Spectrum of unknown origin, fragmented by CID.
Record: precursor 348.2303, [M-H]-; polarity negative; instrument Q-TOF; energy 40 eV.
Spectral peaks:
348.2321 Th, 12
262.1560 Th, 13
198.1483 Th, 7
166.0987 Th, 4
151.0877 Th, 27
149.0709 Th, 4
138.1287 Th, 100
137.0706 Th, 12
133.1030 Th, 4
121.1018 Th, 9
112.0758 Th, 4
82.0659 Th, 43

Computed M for [M-H]-: 348.2303 + 1.0073 = 349.2376
Filtering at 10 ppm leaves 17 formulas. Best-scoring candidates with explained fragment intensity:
C12H31N9OS +1.0 ppm, 98%
C19H31N3O3 +3.0 ppm, 100%
C13H32N7O2P +5.9 ppm, 100%
C12H28FN9O2 +7.4 ppm, 98%
Coverage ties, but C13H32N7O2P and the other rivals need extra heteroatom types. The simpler C19H31N3O3 is right (+3.0 ppm; RDBE 6).
Going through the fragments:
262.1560 C14H20N3O2-, loss of C5H10O
151.0877 C8H11N2O-, loss of C11H19NO2
138.1287 C9H16N-, loss of C10H14N2O3
137.0706 C7H9N2O-, loss of C12H21NO2
82.0659 C5H8N-, loss of C14H22N2O3
Candidate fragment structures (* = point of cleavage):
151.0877 *Cc1ccc(C(=O)N(C)C)[nH]1
137.0706 *c1ccc(C(=O)N(C)C)[nH]1
82.0659 *Cc1ccc(*)[nH]1
Conclusion: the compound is CN(C)C(=O)c1ccc(CNC(C2CCOCC2)C2(CO)CCC2)[nH]1, formula C19H31N3O3.
